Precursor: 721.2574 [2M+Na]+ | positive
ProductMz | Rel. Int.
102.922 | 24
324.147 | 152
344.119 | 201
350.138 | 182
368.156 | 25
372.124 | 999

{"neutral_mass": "349.1339", "formula": "C19H16FN5O", "rdbe": "14", "instrument": "Bruker timsTOF Pro 2", "collision_energy": "40 eV", "ccs": "284.9"}
